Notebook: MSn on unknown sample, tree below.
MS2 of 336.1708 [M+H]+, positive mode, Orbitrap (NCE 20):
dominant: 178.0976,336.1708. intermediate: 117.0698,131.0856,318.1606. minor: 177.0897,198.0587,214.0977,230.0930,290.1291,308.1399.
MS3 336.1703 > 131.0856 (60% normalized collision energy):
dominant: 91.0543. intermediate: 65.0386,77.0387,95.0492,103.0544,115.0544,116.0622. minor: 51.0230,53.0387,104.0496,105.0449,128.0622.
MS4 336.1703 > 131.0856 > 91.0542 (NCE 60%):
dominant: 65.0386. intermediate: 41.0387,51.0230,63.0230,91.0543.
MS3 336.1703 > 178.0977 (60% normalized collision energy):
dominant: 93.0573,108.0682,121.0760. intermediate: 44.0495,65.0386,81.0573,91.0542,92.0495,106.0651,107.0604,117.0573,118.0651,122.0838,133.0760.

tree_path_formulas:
C20H22N3O2+ -(C10H11N3O2)-> C10H11+ -(C3H4)-> C7H7+
C20H22N3O2+ -(C11H10O)-> C9H12N3O+
{"formula": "C20H21N3O2", "smiles": "O=C1NCCN1c1cccc(NC(=O)C2(c3ccccc3)CCC2)c1"}
